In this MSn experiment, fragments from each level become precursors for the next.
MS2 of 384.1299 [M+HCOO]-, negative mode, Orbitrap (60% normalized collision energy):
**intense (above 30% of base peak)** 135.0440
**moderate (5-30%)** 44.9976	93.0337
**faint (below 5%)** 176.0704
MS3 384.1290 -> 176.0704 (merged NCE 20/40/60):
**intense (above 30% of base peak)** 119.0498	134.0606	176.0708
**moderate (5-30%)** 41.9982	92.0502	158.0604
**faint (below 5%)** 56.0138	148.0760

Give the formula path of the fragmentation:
C17H22NO9- -(C7H12O7)-> C10H10NO2-
FORMULA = C16H21NO7
SMILES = CC(=O)NC1C(Oc2ccc(C(C)=O)cc2)OC(CO)C(O)C1O
